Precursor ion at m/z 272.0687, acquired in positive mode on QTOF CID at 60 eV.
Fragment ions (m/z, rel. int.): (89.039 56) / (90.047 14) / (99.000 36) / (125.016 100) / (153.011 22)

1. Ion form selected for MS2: [M+H]+
2. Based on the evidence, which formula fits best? C12H14ClNO4
3. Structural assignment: Cc1ccc(C(=O)NCC(C)(O)C(=O)O)c(Cl)c1
